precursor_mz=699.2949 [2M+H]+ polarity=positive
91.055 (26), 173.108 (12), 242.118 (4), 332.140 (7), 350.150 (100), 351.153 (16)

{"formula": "C20H19N3O3", "precursor_ion": "C40H39N6O6+", "rdbe": "13", "smiles": "C(c1ccccc1)n1ncc(C(=O)NCc2cccc(C(=O)O)c2)c1C", "instrument": "Bruker timsTOF Pro 2", "collision_energy": "stepped 20/40/60 eV", "ccs": "259.3"}
